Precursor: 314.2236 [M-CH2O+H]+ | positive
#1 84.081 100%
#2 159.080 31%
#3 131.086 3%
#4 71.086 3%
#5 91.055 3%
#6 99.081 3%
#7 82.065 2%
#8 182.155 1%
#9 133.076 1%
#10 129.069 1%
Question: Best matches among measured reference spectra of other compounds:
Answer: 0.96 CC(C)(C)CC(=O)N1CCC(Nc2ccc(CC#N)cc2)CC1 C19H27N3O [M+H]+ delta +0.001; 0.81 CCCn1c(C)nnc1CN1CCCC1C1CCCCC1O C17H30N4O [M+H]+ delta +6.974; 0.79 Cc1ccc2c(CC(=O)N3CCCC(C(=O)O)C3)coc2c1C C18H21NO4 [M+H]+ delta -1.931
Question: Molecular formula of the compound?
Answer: C20H29N3O2
Question: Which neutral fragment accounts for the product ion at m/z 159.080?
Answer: C8H17N3
Question: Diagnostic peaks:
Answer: 91.055 = benzyl/tropylium, 84.081 = tetrahydropyridinium (piperidine type)
Question: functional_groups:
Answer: amide; urea; benzene ring; piperidine
Question: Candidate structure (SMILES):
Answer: CN(C)C(=O)CC1CCN(C(=O)NCc2ccc3c(c2)CCC3)CC1
Question: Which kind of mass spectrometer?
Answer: Bruker timsTOF Pro 2
Question: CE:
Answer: 40 eV
Question: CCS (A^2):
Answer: 178.5
